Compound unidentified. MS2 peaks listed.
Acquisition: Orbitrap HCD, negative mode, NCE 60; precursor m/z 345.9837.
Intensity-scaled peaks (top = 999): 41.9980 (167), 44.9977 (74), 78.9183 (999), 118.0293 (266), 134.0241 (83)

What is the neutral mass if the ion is [M-H]-? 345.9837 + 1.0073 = 346.9910 Da.
Elemental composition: C14H10BrN3O3, +1.2 ppm, RDBE 11.
The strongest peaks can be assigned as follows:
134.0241 C7H4NO2-, loss of C7H5BrN2O
118.0293 C7H4NO-, loss of C7H5BrN2O2
78.9183 Br-, loss of C14H9N3O3; bromide
44.9977 CHO2-, loss of C13H8BrN3O
41.9980 CNO-, loss of C13H9BrN2O2; cyanate
Match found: C14H10BrN3O3 / O=C(NN=Cc1ccc2c(c1)OCO2)c1cncc(Br)c1
